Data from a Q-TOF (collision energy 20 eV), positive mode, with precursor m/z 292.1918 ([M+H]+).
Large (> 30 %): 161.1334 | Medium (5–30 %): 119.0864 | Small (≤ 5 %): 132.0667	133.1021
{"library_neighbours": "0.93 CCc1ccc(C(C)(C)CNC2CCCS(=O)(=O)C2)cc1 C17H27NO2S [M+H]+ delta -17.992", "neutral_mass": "291.1834", "candidate_formulas": "C17H25NO3 (+3.7 ppm), C15H27F2NS (+4.5 ppm), C12H26ClN5O (+6.6 ppm), C14H29NO3S (-7.9 ppm); 10 CHNOPSFCl formulas within 10 ppm", "formula": "C17H25NO3", "fragments": "161.1334 C12H17+; 132.0667 C5H10NO3+; 119.0864 C9H11+", "smiles": "CCc1ccc(C(NC(=O)C2COCCO2)C(C)C)cc1"}
